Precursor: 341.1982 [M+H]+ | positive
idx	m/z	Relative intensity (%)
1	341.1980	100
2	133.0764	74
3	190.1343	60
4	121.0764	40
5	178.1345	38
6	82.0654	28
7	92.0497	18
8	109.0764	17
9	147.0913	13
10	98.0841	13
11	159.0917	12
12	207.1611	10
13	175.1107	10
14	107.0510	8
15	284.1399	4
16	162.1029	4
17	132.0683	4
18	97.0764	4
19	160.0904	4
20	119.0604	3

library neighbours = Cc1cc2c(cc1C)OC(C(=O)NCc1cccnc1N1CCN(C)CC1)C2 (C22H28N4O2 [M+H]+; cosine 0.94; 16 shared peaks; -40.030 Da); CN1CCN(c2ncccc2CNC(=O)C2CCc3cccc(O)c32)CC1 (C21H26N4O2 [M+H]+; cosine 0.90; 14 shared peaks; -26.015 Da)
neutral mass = 340.1899
formula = C19H24N4O2
fragments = 190.1343 C11H16N3+; 133.0764 C8H9N2+; 121.0764 C7H9N2+
groups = amide; phenol; tertiary amine; benzene ring; pyridine; piperazine
smiles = CN1CCN(c2ncccc2CNC(=O)Cc2ccccc2O)CC1
instrument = Bruker timsTOF Pro 2
collision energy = 20/40/60 eV combined
ccs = 173.6
